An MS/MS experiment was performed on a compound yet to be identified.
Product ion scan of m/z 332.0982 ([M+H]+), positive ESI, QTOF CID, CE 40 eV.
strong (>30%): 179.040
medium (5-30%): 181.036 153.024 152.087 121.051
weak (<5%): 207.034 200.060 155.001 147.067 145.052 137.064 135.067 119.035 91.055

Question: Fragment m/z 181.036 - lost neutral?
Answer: C6H7N4O
Question: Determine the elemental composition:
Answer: C15H14FN5OS
Question: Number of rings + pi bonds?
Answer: 11
Question: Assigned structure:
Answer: Cc1ccc(F)cc1NC(=O)C(C)Sc1ncnc2[nH]cnc12
